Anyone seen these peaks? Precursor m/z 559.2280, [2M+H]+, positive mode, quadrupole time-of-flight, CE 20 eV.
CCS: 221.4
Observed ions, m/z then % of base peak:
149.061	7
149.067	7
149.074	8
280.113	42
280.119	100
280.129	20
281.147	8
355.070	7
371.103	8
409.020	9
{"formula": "C14H17NO5", "fragments": "280.119 C14H18NO5+, 149.061 C9H9O2+", "groups": "carboxylic acid; amide; methoxy; benzene ring; morpholine", "name": "4-[4-(methoxymethyl)benzoyl]morpholine-3-carboxylic acid", "smiles": "COCc1ccc(C(=O)N2CCOCC2C(=O)O)cc1"}
